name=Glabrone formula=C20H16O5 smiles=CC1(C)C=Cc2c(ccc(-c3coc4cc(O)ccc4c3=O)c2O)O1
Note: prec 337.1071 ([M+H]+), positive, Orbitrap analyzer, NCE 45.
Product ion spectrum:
m/z: 295.060; Int: 1.00 C17H11O5+ / m/z: 337.107; Int: 0.75 C20H17O5+ / m/z: 137.023; Int: 0.56 / m/z: 283.061; Int: 0.53 / m/z: 267.066; Int: 0.31 C16H11O4+ / m/z: 109.065; Int: 0.25 / m/z: 319.097; Int: 0.24 C20H15O4+ / m/z: 81.070; Int: 0.21
